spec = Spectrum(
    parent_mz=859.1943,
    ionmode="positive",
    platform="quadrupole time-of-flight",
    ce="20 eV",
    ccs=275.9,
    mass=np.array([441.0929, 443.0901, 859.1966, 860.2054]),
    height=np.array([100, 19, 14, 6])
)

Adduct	[2M+Na]+
Neutral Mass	418.1021
Formula	C20H22N2O4S2
